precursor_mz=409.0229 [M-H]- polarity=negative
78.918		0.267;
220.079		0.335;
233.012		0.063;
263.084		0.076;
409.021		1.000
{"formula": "C17H19BrN2O3S", "groups": "amide, furan, thiophene, aryl bromide", "smiles": "N(C(=O)c1ccc(Br)o1)c1sc2c(c1C(N)=O)CCC(CCC)C2", "instrument": "Orbitrap ID-X", "collision_energy": "20% (normalized)"}
